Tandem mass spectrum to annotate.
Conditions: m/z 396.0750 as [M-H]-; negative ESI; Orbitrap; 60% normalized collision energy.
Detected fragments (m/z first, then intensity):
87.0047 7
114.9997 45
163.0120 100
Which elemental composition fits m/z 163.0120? C5H2F3N2O-
Anyone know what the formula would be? C16H14F3N5O2S
Calc. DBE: 11
Structure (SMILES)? Cn1nc(-c2cccs2)cc1C(=O)NCCn1nc(C(F)(F)F)ccc1=O
